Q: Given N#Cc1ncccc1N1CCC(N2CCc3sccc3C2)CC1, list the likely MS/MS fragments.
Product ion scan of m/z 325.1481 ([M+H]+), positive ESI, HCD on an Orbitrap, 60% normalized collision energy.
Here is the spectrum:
Dominant, 30-100%: [70.065 [C4H8N+] 130.040 [C7H4N3+] 158.071 [C9H8N3+] 184.087 [C11H10N3+]]
Intermediate, 5-30%: [80.049 [C5H6N+] 84.080 [C5H10N+] 157.076 [C10H9N2+] 168.068 [C11H8N2+] 169.076 [C11H9N2+] 183.079 [C11H9N3+]]
Minor, 0-5%: [55.054 [C4H7+] 131.060 [C8H7N2+] 132.055 [C7H6N3+] 186.102 [C11H12N3+]]
